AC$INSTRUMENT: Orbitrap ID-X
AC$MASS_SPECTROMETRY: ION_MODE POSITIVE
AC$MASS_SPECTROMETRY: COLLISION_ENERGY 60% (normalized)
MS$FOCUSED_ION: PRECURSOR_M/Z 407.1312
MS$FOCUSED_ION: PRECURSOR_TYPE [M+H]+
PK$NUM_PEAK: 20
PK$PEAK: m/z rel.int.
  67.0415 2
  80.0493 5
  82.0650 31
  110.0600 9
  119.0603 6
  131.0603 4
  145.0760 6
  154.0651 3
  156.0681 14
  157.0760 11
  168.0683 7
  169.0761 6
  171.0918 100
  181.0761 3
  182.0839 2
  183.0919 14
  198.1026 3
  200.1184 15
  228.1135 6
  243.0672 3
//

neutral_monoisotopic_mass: 406.1241. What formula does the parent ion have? C22H17F2N4O2+. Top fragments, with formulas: 200.1184 C12H14N3+; 183.0919 C12H11N2+; 171.0918 C11H11N2+; 168.0683 C11H8N2+; 157.0760 C10H9N2+; 156.0681 C10H8N2+; 110.0600 C6H8NO+; 82.0650 C5H8N+. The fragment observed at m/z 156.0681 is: C10H8N2+. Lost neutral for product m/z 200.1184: C10H3F2NO2. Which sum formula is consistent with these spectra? C22H16F2N4O2. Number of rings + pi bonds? 16. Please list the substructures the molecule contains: amide, benzene ring, pyridine, aryl fluoride, alkyne. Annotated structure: C1C=C(c2c[nH]c3ncccc23)CCN1C(=O)C(=O)Nc1c(F)cc(C#C)cc1F.
